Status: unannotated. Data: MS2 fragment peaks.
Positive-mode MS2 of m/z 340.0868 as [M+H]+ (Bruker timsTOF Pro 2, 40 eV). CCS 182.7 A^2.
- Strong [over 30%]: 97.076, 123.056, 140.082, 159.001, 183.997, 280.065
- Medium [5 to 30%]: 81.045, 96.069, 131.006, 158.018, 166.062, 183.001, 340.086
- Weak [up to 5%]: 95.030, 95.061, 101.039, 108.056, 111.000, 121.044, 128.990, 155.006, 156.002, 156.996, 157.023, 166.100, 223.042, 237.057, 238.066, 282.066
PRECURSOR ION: C15H16ClFN3O3+
FORMULA: C15H15ClFN3O3
RDBE: 9
SMILES: Cc1cc(C(=O)NC(CC(=O)O)c2ccc(Cl)c(F)c2)n(C)n1
